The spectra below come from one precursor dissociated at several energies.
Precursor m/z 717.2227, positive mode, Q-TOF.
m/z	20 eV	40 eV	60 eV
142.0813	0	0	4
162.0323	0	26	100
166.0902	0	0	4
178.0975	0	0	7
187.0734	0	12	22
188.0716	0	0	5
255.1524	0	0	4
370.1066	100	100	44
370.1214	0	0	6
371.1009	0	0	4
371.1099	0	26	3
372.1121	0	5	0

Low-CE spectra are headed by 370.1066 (C18H18FNNaO5+); high-CE spectra are headed by 162.0323 (C7H6FNNaO+).
Adduct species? [2M+Na]+. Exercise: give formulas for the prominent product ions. 370.1066 C18H18FNNaO5+; 187.0734 C10H12NaO2+; 162.0323 C7H6FNNaO+. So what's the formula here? C18H18FNO5. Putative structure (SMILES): COc1ccc(C(CC(=O)O)NC(=O)c2cccc(F)c2)cc1OC.
